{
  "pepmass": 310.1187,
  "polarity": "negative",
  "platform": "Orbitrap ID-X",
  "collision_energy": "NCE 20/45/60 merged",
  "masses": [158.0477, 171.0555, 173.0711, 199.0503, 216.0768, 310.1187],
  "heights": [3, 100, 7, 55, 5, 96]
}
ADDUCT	[M-H]-
NEUTRAL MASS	311.1270
PRECURSOR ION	C17H16N3O3-
FRAGMENTS	216.0768 C11H10N3O2-, 199.0503 C11H7N2O2-, 173.0711 C10H9N2O-, 171.0555 C10H7N2O-
FORMULA	C17H17N3O3
RDBE	11
GROUPS	amide, benzene ring, furan, pyrimidine
SMILES	O=C(CCc1nc(=O)c2ccccc2[nH]1)NCCc1ccco1
